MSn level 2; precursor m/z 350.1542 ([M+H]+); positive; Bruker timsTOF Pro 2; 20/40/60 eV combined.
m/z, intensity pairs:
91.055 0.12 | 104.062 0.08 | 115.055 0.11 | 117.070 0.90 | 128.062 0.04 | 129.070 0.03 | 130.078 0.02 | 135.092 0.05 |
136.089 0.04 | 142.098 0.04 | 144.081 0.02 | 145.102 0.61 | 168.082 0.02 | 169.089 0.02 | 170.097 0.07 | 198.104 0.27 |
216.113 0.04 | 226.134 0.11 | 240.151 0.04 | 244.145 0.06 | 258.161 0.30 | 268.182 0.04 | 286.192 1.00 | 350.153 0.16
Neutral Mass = 349.1460
Precursor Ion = C17H24N3O3S+
Fragments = 145.102 C11H13+, 142.098 C6H12N3O+, 129.070 C10H9+, 128.062 C10H8+, 117.070 C9H9+, 115.055 C9H7+, 104.062 C8H8+, 91.055 C7H7+
Diagnostic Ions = 91.055 = benzyl/tropylium
Formula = C17H23N3O3S
Rdbe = 8
Smiles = CCCn1c(CO)nnc1S(=O)(=O)Cc1ccc(C2CCC2)cc1
